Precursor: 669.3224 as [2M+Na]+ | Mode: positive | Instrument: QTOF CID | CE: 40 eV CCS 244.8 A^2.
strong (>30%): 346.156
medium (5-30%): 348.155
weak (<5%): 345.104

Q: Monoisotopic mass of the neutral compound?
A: 323.1667
Q: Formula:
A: C16H25N3O2S
Q: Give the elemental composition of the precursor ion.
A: C32H50N6NaO4S2+
